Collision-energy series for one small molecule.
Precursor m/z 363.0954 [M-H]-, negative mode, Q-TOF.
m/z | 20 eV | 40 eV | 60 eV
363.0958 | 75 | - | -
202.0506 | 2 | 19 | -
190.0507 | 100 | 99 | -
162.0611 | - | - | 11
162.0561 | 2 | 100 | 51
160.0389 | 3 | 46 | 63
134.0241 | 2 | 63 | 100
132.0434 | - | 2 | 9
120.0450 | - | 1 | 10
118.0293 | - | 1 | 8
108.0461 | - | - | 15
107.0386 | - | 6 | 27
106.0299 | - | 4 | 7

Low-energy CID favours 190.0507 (C10H8NO3-), whereas high-energy CID favours 134.0241 (C7H4NO2-).
Annotate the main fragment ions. 202.0506 C11H8NO3-, 190.0507 C10H8NO3-, 162.0561 C9H8NO2-, 160.0389 C7H5F3N-, 134.0241 C7H4NO2-. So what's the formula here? C18H15F3N2O3. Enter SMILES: O=C(Nc1ccc(O)cc1)C1CC(=O)N(c2cccc(C(F)(F)F)c2)C1.
